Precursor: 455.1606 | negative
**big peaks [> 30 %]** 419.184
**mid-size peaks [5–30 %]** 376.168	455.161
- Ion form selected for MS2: [M+Cl]-
- Monoisotopic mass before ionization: 420.1910
- Formula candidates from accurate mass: C22H24N6O3 (+0.5 ppm), C15H30ClN8O2P (-1.4 ppm), C19H28ClF3N4O (+2.0 ppm); 70 CHNOPSFCl formulas within 5 ppm
- Candidate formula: C22H24N6O3
- Mass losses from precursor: ClH (hydrogen chloride) to 419.184
- Calc. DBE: 14
- Structure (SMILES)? COc1ccc(C2C(C(=O)NCc3nnnn3-c3ccccc3)CCC(=O)N2C)cc1
- Instrument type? Orbitrap ID-X
- Energy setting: 15% (normalized)
